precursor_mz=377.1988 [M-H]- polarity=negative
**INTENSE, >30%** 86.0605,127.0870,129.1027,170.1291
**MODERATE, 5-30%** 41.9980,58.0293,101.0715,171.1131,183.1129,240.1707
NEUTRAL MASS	378.2067
FORMULA	C19H27FN4O3
FRAGMENTS	170.1291 C8H16N3O-; 129.1027 C6H13N2O-; 127.0870 C6H11N2O-; 86.0605 C4H8NO-; 58.0293 C2H4NO-
SMILES	CC(C)C(=O)NCCNC(=O)C1CCCN(C(=O)Nc2ccccc2F)C1
INSTRUMENT	Orbitrap ID-X
COLLISION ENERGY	60% (normalized)
